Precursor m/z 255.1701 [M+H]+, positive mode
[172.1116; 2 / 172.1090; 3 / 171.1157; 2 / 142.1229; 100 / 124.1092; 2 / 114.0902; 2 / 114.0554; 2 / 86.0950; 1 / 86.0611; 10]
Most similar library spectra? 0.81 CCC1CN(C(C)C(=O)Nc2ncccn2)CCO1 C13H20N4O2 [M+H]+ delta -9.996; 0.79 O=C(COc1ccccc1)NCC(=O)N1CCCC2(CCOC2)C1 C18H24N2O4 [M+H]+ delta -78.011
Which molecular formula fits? C13H22N2O3
Output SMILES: CC(=O)NC(C)C(=O)N1CC(C)OC2(CCC2)C1
Identify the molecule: N-(1-{6-methyl-5-oxa-8-azaspiro[3.5]nonan-8-yl}-1-oxopropan-2-yl)acetamide
Instrument: Bruker timsTOF Pro 2
CE: 20 eV
Collision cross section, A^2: 158.4
